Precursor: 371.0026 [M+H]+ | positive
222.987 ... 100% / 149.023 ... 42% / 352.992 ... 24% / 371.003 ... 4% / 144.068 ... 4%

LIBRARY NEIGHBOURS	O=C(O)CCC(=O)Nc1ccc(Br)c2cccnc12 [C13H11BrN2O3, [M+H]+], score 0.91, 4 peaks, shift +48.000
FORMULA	C17H11BrN2O3
GROUPS	carboxylic acid; amide; benzene ring; pyridine; aryl bromide
SMILES	O=C(O)c1ccccc1C(=O)Nc1ccc(Br)c2cccnc12
INSTRUMENT	Orbitrap ID-X
COLLISION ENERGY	NCE 20%
